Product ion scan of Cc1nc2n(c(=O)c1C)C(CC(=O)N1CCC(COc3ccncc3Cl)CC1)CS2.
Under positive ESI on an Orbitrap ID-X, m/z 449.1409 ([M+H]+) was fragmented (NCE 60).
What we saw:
strong (>30%): 195.059 136.076 164.107 223.053
medium (5-30%): 98.096 135.068 181.043 130.005 162.079
weak (<5%): 190.074 96.044 136.112 140.016 54.034 265.110 157.043
